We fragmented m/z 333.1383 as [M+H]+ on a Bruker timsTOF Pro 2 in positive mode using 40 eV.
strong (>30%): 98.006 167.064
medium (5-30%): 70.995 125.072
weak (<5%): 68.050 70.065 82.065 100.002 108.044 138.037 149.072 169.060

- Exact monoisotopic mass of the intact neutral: 332.1307
- What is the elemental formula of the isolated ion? C16H21N4O2S+
- Which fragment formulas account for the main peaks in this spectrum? 167.064 C8H11N2S+, 125.072 C6H9N2O+, 98.006 C4H4NS+, 70.065 C4H8N+
- Which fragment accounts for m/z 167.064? C8H11N2S+
- what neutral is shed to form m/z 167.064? C8H10N2O2
- Which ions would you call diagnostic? 70.065 = pyrrolinium (proline/pyrrolidine immonium)
- Elemental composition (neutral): C16H20N4O2S
- Sum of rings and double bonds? 9
- What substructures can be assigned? amide, tertiary amine, pyridine, pyrrolidine, thiazole
- Compound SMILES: CC(=O)NCc1cc(OC2CCN(Cc3cscn3)C2)ccn1
- Give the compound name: N-{[4-({1-[(1,3-thiazol-4-yl)methyl]pyrrolidin-3-yl}oxy)pyridin-2-yl]methyl}acetamide
